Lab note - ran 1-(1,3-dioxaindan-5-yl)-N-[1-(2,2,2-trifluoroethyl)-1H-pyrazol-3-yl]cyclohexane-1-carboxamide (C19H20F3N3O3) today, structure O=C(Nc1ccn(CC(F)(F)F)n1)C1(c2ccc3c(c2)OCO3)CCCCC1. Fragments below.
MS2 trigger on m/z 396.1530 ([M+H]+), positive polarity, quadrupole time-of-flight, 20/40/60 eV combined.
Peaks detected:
[
81.070 0.046 C6H9+
122.036 0.029
135.045 0.670
145.066 0.021
166.060 0.122 C5H7F3N3+
172.033 0.029
173.097 0.054
192.039 0.157
203.108 0.335
246.123 0.021
256.107 0.065 C14H14N3O2+
274.118 0.139
396.155 1.000 C19H21F3N3O3+
]
Collision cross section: 191.8
